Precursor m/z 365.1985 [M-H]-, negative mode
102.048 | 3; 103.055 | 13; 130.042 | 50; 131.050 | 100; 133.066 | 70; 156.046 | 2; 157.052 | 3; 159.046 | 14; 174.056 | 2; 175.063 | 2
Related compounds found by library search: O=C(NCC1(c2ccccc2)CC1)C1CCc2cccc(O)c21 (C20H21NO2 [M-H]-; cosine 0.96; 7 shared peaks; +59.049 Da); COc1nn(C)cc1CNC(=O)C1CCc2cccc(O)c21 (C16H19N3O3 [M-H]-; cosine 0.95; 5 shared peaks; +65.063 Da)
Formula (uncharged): C21H26N4O2
Give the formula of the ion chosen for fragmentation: C21H25N4O2-
Fragment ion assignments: 159.046 C10H7O2-; 133.066 C9H9O-; 131.050 C9H7O-; 130.042 C7H4N3-; 103.055 C8H7-
Report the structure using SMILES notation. CN1CCN(c2ncccc2CNC(=O)C2CCc3cccc(O)c32)CC1
Which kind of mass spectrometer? Bruker timsTOF Pro 2
Energy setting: 60 eV
Collision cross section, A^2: 191.8
